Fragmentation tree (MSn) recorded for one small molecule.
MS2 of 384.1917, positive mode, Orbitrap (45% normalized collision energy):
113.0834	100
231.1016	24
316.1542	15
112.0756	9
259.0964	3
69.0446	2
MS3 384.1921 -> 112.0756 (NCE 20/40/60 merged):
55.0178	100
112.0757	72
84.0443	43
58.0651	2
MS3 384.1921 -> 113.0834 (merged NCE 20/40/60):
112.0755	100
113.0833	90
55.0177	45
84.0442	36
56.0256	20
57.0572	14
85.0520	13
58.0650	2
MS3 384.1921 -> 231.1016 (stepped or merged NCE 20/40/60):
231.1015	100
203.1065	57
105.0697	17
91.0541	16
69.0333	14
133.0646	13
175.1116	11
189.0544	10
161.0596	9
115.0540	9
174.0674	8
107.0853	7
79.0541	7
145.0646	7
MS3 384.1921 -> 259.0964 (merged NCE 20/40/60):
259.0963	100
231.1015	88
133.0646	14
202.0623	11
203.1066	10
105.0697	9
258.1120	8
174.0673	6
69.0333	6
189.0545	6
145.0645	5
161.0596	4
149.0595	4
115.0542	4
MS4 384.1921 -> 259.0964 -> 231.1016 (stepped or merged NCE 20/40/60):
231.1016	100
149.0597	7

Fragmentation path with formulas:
C21H26N3O4+ -(C15H16N2O3)-> C6H10NO+
C21H26N3O4+ -(C15H15N2O3)-> C6H11NO+
C21H26N3O4+ -(C7H11N3O)-> C14H15O3+
C21H26N3O4+ -(C6H11N3)-> C15H15O4+ -(CO)-> C14H15O3+
Note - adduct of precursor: [M+H]+. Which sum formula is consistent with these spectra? C21H25N3O4. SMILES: CCCc1cc(=O)oc2cc(OC(C)C(=O)NCCCn3ccnc3)ccc12. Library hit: N-[3-(1H-imidazol-1-yl)propyl]-2-[(2-oxo-4-propyl-2H-chromen-7-yl)oxy]propanamide.
